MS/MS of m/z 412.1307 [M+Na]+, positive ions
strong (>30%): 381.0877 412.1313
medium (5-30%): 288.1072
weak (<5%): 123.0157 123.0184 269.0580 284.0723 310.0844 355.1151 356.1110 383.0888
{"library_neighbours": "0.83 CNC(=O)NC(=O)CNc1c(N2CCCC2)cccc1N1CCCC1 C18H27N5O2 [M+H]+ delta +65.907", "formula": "C19H23N3O4S", "precursor_ion": "C19H23N3NaO4S+", "fragments": "381.0877 C18H18N2NaO4S+; 288.1072 C16H18NO2S+", "neutral_losses": "CH5N (methylamine) to 381.0877", "smiles": "CNC(=O)NC(=O)CN1CCc2cc(OC)c(OC)cc2C1c1cccs1", "instrument": "Bruker timsTOF Pro 2", "collision_energy": "20 eV", "ccs": "204.7"}
